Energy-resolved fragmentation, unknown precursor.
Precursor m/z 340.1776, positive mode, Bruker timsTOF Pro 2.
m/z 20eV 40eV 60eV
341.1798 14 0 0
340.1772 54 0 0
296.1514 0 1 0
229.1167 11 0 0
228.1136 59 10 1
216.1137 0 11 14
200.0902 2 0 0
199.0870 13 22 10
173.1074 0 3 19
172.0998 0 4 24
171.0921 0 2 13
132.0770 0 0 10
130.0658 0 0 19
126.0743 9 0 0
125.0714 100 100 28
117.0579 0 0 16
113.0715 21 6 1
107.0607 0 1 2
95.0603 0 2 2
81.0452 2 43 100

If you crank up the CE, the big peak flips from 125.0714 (C6H9N2O+) to 81.0452 (C4H5N2+).
- Ionized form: [M+H]+
- Molecular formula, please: C18H21N5O2
- Best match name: 4-(3,5-dimethyl-1H-pyrazol-1-yl)-N-{[1-(2-hydroxyethyl)-1H-pyrazol-4-yl]methyl}benzamide
- Deduced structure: Cc1cc(C)n(-c2ccc(C(=O)NCc3cnn(CCO)c3)cc2)n1
